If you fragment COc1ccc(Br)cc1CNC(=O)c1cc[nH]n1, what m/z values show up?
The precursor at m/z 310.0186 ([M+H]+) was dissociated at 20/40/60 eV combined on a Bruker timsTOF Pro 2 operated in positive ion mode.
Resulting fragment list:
+++ [> 30 %]: [89.0390 / 90.0465 / 168.9652 / 198.9763]
++ [5–30 %]: [92.0617 / 95.0238]
Collision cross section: 160.0
